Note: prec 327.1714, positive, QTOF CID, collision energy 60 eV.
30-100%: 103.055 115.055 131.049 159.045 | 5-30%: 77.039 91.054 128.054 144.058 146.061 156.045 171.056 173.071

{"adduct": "[M+H]+", "candidate_formulas": "C19H22N2O3 (+3.3 ppm), C11H26N4O5S (+5.3 ppm), C14H23ClN6O (+5.9 ppm); 39 CHNOPSFCl formulas within 10 ppm", "formula": "C19H22N2O3", "precursor_ion": "C19H23N2O3+", "diagnostic_ions": "91.054 = benzyl/tropylium; 77.039 = phenyl", "smiles": "CC(C)(C)C1OCCC1c1nnc(C2=Cc3ccccc3OC2)o1"}
